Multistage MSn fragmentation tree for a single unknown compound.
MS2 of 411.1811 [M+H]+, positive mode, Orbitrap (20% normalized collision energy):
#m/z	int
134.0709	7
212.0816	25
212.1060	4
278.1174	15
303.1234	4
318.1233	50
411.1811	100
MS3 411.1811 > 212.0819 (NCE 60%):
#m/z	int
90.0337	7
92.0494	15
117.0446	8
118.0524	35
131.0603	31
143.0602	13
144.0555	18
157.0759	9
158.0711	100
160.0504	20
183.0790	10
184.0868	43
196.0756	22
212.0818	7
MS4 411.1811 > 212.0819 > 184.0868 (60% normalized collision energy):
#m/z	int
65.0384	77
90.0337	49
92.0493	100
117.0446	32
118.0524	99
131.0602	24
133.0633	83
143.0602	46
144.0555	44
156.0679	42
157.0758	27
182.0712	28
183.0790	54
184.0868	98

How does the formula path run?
C25H23N4O2+ -(C13H13NO)-> C12H10N3O+ -(CO)-> C11H10N3+
Formula	C25H22N4O2
Name	4-(2-methoxyphenyl)-2-methyl-N-phenyl-1,4-dihydropyrimido[1,2-a]benzimidazole-3-carboxamide
Smiles	COc1ccccc1C1C(C(=O)Nc2ccccc2)=C(C)Nc2nc3ccccc3n21
